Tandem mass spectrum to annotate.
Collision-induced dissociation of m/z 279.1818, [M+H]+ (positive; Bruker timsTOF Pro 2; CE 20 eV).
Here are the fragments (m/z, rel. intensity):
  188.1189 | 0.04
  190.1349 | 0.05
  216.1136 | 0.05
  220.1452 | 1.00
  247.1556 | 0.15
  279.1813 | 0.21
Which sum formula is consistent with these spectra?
C14H22N4O2
Best-matching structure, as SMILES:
CNC(=O)C1(COC)CCCN1Cc1ncc(C)cn1
